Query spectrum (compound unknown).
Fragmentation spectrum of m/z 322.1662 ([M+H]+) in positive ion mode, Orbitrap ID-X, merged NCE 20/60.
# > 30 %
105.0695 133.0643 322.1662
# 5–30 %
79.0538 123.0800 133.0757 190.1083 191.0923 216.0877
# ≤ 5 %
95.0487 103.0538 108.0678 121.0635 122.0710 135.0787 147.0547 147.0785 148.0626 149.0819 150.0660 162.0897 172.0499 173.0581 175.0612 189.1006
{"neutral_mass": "321.1590", "precursor_ion": "C18H20N5O+", "fragments": "216.0877 C10H10N5O+, 133.0643 C9H9O+, 105.0695 C8H9+", "formula": "C18H19N5O", "rdbe": "12", "groups": "amide; benzene ring; pyrazole; pyrimidine", "smiles": "Cc1ccc(C)c(C(=O)Nc2cnc(-n3nc(C)cc3C)nc2)c1"}
